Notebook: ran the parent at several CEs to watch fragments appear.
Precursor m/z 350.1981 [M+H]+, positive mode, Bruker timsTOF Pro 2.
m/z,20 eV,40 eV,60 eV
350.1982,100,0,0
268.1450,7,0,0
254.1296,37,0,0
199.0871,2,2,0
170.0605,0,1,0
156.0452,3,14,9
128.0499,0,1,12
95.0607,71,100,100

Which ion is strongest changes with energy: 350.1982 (C20H24N5O+) at the low end, 95.0607 (C5H7N2+) at the high end.
State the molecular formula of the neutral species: C20H23N5O
Translate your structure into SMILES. Cn1cc(CN2CCCN(C(=O)c3cccc4cccnc34)CC2)cn1
